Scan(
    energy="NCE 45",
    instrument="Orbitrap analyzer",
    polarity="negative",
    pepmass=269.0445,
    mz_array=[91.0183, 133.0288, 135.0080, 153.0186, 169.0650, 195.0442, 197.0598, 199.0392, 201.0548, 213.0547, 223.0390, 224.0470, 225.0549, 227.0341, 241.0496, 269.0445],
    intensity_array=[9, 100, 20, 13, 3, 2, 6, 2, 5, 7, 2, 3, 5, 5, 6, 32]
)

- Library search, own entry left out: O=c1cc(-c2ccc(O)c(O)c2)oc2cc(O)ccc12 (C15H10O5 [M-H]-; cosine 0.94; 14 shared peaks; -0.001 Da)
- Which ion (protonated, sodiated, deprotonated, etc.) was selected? [M-H]-
- Which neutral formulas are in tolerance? C10H19ClO2S2 (+1.0 ppm), C7H14N2O7S (-1.5 ppm), C15H10O5 (-3.9 ppm), C8H15O8P (+4.9 ppm); 19 CHNOPSFCl formulas within 5 ppm
- Identify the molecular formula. C15H10O5
- Peak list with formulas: 241.0496 C14H9O4-; 225.0549 C14H9O3-; 224.0470 C14H8O3-; 213.0547 C13H9O3-; 197.0598 C13H9O2-; 135.0080 C7H3O3-; 133.0288 C8H5O2-; 91.0183 C6H3O-
- What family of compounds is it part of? Phenylpropanoids and polyketides / Aurone flavonoids
- 2D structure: O=C1C(=Cc2ccc(O)c(O)c2)Oc2cc(O)ccc21
- Compound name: Sulfuretin
- Which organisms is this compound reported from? Toxicodendron vernicifluum, Dalbergia odorifera, Astragalus microcephalus, Dipteryx odorata and 6 more
